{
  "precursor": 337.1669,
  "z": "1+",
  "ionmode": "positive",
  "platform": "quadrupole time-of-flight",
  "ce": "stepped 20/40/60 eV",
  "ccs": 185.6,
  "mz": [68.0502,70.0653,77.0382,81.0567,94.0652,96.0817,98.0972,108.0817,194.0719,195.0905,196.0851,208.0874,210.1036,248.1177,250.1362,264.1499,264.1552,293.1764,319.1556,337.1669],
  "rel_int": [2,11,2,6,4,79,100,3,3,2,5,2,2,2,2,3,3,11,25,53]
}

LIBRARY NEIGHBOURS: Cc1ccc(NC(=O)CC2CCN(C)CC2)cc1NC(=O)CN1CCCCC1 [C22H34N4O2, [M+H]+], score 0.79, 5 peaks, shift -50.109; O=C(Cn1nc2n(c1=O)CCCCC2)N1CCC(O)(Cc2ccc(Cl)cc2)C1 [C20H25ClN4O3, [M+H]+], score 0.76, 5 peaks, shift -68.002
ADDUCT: [M+H-H2O]+
FORMULA: C19H22N4O3
FRAGMENTS: 319.1556 C19H19N4O+; 293.1764 C18H21N4+; 98.0972 C6H12N+; 96.0817 C6H10N+; 70.0653 C4H8N+
SMILES: CN1CCC(Nc2ccccc2NC(=O)c2ccc(C(=O)O)nc2)CC1
